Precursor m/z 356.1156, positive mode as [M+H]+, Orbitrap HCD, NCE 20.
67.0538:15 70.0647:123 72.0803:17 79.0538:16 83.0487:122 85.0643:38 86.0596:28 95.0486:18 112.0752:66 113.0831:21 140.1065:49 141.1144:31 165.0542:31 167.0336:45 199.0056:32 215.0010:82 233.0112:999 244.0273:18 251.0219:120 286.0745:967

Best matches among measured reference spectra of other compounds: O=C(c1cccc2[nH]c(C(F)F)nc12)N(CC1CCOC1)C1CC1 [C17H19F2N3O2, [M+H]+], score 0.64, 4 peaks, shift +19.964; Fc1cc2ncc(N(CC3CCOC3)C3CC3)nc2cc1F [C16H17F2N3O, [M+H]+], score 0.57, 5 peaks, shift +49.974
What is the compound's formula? C16H21NO6S
PRECURSOR_FORMULA: C16H22NO6S+
Translate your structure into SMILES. COc1cc(C(=O)O)ccc1S(=O)(=O)N(CC1CCOC1)C1CC1
